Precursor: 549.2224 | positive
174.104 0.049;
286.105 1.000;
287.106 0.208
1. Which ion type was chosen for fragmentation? [2M+Na]+
2. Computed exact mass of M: 263.1158
3. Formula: C14H17NO4
4. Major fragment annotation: 286.105 C14H17NNaO4+
5. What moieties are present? carboxylic acid, amide, methoxy, benzene ring
6. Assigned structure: COc1ccc(CCNC(=O)C2CC2C(=O)O)cc1
7. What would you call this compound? 2-{[2-(4-methoxyphenyl)ethyl]carbamoyl}cyclopropane-1-carboxylic acid
8. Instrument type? Bruker timsTOF Pro 2
9. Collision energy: stepped 20/40/60 eV
10. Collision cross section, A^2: 217.4
